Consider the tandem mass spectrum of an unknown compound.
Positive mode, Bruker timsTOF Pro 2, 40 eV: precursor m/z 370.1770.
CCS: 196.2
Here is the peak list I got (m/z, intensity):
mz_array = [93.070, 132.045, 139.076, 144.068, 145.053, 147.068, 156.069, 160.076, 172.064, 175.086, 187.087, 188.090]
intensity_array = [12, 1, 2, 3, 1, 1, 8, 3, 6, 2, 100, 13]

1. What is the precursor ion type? [M+H]+
2. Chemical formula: C20H23N3O4
3. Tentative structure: COc1ccc(-n2ccc(CNC(=O)C34CCC(C(=O)O)(CC3)C4)n2)cc1
